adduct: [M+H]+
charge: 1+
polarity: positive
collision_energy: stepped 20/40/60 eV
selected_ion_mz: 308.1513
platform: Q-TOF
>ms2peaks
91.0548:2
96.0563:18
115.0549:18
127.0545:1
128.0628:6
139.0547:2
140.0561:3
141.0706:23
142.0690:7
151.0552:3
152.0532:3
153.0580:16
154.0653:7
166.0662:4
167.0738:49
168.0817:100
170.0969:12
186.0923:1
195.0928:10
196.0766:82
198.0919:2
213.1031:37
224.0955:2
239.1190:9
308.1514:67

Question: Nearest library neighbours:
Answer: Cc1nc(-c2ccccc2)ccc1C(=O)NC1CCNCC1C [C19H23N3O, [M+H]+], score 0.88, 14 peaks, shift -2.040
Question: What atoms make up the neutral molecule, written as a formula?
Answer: C17H17N5O
Question: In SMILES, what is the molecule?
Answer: c1cc(C)ccc1-c1cncc(C(=O)NC(C)c2nc[nH]n2)c1
